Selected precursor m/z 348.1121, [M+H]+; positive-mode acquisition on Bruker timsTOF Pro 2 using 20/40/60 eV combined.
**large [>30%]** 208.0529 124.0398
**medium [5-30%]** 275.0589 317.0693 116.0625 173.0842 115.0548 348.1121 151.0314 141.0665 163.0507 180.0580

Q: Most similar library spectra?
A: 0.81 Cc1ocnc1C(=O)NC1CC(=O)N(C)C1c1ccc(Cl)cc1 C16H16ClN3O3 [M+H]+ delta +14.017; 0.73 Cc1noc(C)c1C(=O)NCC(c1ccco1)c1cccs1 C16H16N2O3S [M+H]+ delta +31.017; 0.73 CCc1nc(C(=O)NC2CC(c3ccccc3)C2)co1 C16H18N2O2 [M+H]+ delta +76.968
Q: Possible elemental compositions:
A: C10H20F2N3O6P (-2.8 ppm), C17H18ClN3O3 (+3.3 ppm), C16H15F2N5S (+9.2 ppm); 83 CHNOPSFCl formulas within 10 ppm
Q: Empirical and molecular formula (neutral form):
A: C17H18ClN3O3
Q: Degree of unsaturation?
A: 10
Q: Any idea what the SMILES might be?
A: Cc1nc(C(=O)NC2CC(=O)N(C)C2c2ccc(Cl)cc2)c(C)o1
